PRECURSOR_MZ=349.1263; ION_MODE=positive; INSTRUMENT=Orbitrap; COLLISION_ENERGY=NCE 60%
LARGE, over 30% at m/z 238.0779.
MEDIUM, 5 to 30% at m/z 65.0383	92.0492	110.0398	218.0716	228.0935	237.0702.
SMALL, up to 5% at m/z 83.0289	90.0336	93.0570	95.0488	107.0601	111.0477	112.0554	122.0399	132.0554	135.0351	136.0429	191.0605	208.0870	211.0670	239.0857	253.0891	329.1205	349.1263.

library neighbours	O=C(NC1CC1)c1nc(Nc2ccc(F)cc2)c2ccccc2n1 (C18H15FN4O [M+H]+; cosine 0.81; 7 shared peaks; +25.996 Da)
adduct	[M+H]+
neutral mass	348.1187
candidate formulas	C16H26Cl2N2S (-1.0 ppm), C20H14F2N4 (+1.1 ppm), C10H12F4N10 (+2.2 ppm), C17H21ClN4S (+4.2 ppm), C19H18F2O4 (+4.9 ppm); 45 CHNOPSFCl formulas within 5 ppm
formula	C20H14F2N4
rdbe	15
smiles	Fc1ccc(Nc2nc3ccccc3nc2Nc2ccc(F)cc2)cc1
name	N2,N3-bis(4-fluorophenyl)quinoxaline-2,3-diamine
